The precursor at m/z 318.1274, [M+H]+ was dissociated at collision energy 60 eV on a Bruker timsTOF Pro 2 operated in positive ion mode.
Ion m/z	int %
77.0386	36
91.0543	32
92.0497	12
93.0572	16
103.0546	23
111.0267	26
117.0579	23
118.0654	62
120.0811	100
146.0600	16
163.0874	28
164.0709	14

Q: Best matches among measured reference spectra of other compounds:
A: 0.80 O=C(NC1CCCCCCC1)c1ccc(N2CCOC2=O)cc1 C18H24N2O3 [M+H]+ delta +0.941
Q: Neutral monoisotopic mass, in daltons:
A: 317.1198
Q: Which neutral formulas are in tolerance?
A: C16H19N3O2S (+1.0 ppm), C13H17F6NO (-4.1 ppm), C18H17F2NO2 (-8.2 ppm); 48 CHNOPSFCl formulas within 10 ppm
Q: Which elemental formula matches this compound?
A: C16H19N3O2S
Q: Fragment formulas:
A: 120.0811 C8H10N+; 118.0654 C8H8N+; 77.0386 C6H5+
Q: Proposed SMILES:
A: CC(Nc1cccc(C(N)=O)c1)C(=O)NCCc1cccs1
